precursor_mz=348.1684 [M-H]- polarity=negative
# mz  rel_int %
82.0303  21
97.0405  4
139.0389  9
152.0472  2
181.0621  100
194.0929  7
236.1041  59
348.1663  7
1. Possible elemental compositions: C16H23N5O4 (+1.9 ppm), C18H30Cl2FN (+5.0 ppm), C13H27N5O4S (-7.7 ppm); 34 CHNOPSFCl formulas within 10 ppm
2. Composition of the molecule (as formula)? C16H23N5O4
3. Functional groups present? urea
4. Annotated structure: Cc1cc(NC(=O)NC(c2nc(C(C)C)no2)C2CCOCC2)no1
5. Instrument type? Bruker timsTOF Pro 2
6. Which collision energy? stepped 20/40/60 eV
7. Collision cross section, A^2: 192.4
